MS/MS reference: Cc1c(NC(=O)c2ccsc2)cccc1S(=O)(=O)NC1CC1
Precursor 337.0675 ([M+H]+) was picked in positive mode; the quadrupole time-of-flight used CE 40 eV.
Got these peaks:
strong (>30%): 107.050 110.990 216.048
medium (5-30%): 77.039 79.055 132.045 173.030 174.038 218.045
weak (<5%): 110.006 112.986 188.053 212.017
